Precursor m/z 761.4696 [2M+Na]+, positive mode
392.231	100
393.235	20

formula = C22H31N3O2
fragments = 392.231 C22H31N3NaO2+
instrument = Bruker timsTOF Pro 2
collision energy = 20 eV
ccs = 280.7
